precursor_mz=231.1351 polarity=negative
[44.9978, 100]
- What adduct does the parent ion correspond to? [M+HCOO]-
- Top-ranked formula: C9H18N2O2
- Index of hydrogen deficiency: 2
- Candidate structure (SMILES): CC(=O)NCCCCCNC(C)=O
- Known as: N-(5-acetamidopentyl)acetamide
- MS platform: Orbitrap ID-X
- Energy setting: NCE 60
